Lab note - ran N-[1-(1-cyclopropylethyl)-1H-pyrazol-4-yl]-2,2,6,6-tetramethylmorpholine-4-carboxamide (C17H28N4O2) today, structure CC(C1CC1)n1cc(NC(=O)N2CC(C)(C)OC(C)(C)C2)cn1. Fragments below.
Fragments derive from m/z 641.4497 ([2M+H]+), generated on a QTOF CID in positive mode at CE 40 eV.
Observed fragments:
Peak m/z: 126.129,144.139,178.098,235.156,253.166,303.218,321.229
abundance: 9,4,6,26,100,6,71
ion: C8H16N+,C8H18NO+,C9H12N3O+,C12H19N4O+,C12H21N4O2+,C17H27N4O+,C17H29N4O2+
